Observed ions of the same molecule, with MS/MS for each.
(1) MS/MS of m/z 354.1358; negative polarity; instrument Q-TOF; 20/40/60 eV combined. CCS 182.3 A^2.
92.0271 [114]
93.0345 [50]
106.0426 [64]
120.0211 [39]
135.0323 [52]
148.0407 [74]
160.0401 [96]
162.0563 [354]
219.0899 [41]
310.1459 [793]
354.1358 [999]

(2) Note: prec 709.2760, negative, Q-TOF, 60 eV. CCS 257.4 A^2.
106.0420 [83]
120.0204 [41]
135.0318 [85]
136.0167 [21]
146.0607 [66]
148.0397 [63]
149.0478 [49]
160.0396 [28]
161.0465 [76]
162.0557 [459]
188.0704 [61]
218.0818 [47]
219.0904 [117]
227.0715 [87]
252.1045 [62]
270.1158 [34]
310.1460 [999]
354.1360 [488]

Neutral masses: 355.1431 from 354.1358 as [M-H]-, 355.1416 from 709.2760 as [2M-H]-.
Formula: C20H21NO5
Fragments: from the [M-H]- precursor, 310.1459 C19H20NO3-, 162.0563 C9H8NO2-, 160.0401 C9H6NO2-, 148.0407 C8H6NO2-, 92.0271 C6H4O-
Smiles: O=C(O)CC1COCCN1C(=O)c1ccc(OCc2ccccc2)cc1
